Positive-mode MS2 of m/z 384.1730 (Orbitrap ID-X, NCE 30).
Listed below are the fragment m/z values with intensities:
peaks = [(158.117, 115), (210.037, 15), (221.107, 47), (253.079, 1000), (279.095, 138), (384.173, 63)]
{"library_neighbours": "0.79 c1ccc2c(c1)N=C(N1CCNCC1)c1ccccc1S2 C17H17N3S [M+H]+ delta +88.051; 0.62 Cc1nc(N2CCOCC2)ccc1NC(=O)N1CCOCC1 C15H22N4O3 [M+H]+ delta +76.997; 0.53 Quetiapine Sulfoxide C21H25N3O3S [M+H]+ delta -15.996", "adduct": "[M+H]+", "neutral_mass": "383.1667", "formula": "C21H25N3O2S", "precursor_ion": "C21H26N3O2S+", "groups": "alcohol; tertiary amine; benzene ring; piperazine", "name": "quetiapine", "smiles": "OCCOCCN1CCN(C2=Nc3ccccc3Sc3ccccc32)CC1"}
